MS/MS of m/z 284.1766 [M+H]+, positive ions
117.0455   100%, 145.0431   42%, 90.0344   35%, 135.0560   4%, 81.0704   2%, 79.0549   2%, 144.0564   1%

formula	C17H21N3O
precursor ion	C17H22N3O+
smiles	CC(C)C1N(C(=O)c2cccc3[nH]cnc23)CC12CCC2
name	4-[1-(propan-2-yl)-2-azaspiro[3.3]heptane-2-carbonyl]-1H-1,3-benzodiazole
instrument	Bruker timsTOF Pro 2
collision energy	60 eV
ccs	167.9
